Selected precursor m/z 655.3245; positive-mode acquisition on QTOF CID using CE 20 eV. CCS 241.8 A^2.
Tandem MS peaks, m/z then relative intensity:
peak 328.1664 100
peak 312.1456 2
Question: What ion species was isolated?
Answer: [2M+H]+
Question: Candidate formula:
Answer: C18H21N3O3
Question: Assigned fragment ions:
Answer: 328.1664 C18H22N3O3+
